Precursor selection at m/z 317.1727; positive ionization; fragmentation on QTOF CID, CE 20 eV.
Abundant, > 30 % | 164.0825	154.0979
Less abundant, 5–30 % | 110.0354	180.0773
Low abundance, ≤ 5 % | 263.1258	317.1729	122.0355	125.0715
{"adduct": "[M+H]+", "formula": "C15H20N6O2", "groups": "urea, pyrrolidine, pyrazole", "smiles": "Cc1noc(C2CCN(C(=O)Nc3ccnn3C3CCC3)C2)n1", "name": "N-(1-cyclobutyl-1H-pyrazol-5-yl)-3-(3-methyl-1,2,4-oxadiazol-5-yl)pyrrolidine-1-carboxamide"}
